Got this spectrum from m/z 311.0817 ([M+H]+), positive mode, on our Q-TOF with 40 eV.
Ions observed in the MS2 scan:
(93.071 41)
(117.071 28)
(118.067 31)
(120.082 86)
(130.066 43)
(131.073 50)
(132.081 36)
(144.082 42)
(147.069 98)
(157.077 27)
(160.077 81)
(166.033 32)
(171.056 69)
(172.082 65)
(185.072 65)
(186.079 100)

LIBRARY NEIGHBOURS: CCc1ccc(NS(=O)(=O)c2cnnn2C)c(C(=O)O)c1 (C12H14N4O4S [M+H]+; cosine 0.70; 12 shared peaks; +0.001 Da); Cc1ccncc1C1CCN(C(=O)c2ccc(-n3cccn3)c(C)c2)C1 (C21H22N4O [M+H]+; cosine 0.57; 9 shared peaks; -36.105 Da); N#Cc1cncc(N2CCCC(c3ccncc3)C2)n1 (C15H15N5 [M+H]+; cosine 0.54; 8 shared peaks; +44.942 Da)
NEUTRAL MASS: 310.0736
FORMULA: C12H14N4O4S
FRAGMENTS: 132.081 C9H10N+; 131.073 C9H9N+; 130.066 C9H8N+; 120.082 C8H10N+; 93.071 C7H9+
SMILES: Cc1cc(NS(=O)(=O)c2cnnn2C)c(C(=O)O)cc1C
